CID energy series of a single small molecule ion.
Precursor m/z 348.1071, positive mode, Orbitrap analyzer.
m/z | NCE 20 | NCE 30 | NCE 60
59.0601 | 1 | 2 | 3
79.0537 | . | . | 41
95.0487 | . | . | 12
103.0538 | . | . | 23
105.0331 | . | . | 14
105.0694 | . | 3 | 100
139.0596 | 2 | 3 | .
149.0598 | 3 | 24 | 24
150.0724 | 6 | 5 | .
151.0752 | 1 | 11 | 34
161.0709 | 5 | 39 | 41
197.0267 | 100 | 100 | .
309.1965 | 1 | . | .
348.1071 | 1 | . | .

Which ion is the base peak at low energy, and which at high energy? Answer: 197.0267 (C9H9O3S+) and 105.0694 (C8H9+), respectively.
Q: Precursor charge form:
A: [M+H]+
Q: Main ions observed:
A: 197.0267 C9H9O3S+, 105.0694 C8H9+, 105.0331 C7H5O+, 103.0538 C8H7+, 95.0487 C6H7O+, 79.0537 C6H7+
Q: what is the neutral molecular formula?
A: C15H19F2NO4S
Q: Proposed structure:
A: O=S(=O)(c1ccc2c(c1)CCCO2)N1CCOCC1CC(F)F
